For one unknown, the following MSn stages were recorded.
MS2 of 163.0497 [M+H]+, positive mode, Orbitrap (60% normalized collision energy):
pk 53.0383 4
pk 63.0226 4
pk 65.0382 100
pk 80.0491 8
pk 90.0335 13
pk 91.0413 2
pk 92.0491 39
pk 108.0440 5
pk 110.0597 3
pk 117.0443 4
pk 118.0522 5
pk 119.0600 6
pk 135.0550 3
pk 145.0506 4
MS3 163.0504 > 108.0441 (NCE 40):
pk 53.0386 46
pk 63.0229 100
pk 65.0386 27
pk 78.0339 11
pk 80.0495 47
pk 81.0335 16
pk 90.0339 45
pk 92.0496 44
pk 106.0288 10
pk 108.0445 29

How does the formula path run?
C8H7N2O2+ -(C2HNO)-> C6H6NO+
{"formula": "C8H6N2O2", "smiles": "O=C(O)c1ccc2[nH]ncc2c1", "name": "1H-indazole-5-carboxylic Acid"}
